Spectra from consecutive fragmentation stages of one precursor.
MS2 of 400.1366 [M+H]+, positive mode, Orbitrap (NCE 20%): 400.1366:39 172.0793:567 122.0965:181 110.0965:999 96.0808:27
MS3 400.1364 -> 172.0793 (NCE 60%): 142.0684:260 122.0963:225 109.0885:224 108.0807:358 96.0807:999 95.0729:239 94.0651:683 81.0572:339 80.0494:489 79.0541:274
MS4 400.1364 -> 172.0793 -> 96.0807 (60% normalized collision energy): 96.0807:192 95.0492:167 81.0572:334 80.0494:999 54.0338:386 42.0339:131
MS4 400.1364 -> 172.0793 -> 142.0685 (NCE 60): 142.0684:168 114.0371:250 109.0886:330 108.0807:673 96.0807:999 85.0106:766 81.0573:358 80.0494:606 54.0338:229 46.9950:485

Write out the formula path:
C17H26N3O4S2+ -(C9H12N2O3S)-> C8H14NOS+ -(C2H4OS)-> C6H10N+
C17H26N3O4S2+ -(C9H12N2O3S)-> C8H14NOS+ -(CH2O)-> C7H12NS+
- What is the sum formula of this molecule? C17H25N3O4S2
- Propose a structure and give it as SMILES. C1CC2(CCCN2)CS(=O)(=NC(=O)c2ccc(S(=O)(=O)NCC)cc2)C1
